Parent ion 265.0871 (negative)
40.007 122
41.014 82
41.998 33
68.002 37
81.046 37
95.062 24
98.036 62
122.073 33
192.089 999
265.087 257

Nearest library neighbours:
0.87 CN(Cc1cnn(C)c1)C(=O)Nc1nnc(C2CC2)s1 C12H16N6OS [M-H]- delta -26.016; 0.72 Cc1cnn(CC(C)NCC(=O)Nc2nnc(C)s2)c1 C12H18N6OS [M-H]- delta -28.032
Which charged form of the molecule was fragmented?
[M-H]-
What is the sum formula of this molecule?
C10H14N6OS
PRECURSOR_FORMULA:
C10H13N6OS-
Give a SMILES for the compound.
Cc1nnc(NC(=O)N(C)Cc2cnn(C)c2)s1
MS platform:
Orbitrap ID-X, MSn scans merged into one pseudo-MS2
Collision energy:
stepped or merged NCE 20/30/40/60
